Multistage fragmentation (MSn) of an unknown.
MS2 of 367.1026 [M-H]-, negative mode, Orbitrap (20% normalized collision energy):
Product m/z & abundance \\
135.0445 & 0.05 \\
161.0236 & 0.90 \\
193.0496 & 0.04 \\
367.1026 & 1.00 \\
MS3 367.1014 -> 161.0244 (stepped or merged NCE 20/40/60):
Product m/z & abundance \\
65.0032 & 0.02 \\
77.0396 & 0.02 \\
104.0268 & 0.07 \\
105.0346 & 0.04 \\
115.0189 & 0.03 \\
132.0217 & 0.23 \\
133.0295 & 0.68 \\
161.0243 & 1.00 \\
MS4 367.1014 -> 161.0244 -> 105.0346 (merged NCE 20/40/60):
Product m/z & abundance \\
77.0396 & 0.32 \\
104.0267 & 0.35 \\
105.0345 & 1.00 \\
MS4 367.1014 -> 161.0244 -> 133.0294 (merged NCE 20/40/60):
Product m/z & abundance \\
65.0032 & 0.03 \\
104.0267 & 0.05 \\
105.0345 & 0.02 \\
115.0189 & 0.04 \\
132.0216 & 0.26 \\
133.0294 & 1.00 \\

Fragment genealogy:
C17H19O9- -(C8H14O6)-> C9H5O3- -(C2O2)-> C7H5O-
C17H19O9- -(C8H14O6)-> C9H5O3- -(CO)-> C8H5O2-
Formula	C17H20O9
Np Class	Shikimates and Phenylpropanoids / Phenylpropanoids (C6-C3) / Cinnamic acids and derivatives
Smiles	COC(=O)C1(O)CC(O)C(O)C(OC(=O)C=Cc2ccc(O)c(O)c2)C1
